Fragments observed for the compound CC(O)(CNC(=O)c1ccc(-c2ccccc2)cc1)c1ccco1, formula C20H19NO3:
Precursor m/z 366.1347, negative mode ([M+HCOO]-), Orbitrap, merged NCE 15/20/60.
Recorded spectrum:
44.9976 72
67.0183 2 <C4H3O->
70.0292 10 <C3H4NO->
98.0241 15 <C4H4NO2->
110.0003 2
252.1020 35 <C16H14NO2->
320.1286 100 <C20H18NO3->
